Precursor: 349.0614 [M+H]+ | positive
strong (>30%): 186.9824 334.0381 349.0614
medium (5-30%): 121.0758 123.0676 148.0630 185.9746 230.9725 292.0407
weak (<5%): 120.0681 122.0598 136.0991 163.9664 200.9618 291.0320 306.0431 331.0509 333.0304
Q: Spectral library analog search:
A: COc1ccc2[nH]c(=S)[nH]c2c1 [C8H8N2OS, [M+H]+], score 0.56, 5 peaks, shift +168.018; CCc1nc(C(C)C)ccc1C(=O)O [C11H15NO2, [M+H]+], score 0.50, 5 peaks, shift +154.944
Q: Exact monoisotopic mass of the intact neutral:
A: 348.0545
Q: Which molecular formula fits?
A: C16H14Cl2N4O
Q: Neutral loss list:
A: CH3 (a methyl radical) to 334.0381
Q: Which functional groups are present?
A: amide, aniline nitrogen, benzene ring, pyridine, imidazole, aryl chloride
Q: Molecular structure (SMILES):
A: CN(C)c1ccc(NC(=O)c2cn3cc(Cl)cc(Cl)c3n2)cc1
Q: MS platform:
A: Orbitrap ID-X
Q: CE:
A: NCE 20/45/60 merged
